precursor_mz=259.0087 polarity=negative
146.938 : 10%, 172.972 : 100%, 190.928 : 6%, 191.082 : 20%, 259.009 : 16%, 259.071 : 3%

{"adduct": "[M-H]-", "formula": "C9H13BrN2O2", "fragments": "172.972 C5H6BrN2-", "smiles": "Cc1nn(C(C)CC(=O)O)c(C)c1Br", "instrument": "Orbitrap ID-X", "collision_energy": "NCE 15%"}
